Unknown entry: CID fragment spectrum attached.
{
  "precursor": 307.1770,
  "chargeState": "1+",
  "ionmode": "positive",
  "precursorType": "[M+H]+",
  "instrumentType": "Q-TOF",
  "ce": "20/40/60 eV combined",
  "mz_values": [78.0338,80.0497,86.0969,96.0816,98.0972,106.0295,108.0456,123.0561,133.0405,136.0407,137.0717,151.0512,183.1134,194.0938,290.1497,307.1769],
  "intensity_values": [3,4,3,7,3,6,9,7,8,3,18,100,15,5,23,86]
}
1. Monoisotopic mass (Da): 306.1692
2. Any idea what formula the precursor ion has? C15H23N4O3+
3. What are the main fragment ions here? 290.1497 C15H20N3O3+; 151.0512 C7H7N2O2+; 137.0717 C7H9N2O+
4. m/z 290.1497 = C15H20N3O3+
5. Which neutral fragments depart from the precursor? H3N (ammonia) to 290.1497
6. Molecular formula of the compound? C15H22N4O3
7. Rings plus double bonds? 7
8. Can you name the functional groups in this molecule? amide; tertiary amine; piperidine; morpholine
9. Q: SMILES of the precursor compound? CN1CCC2OCCN(C(=O)c3cc(C(N)=O)cn3C)C2C1
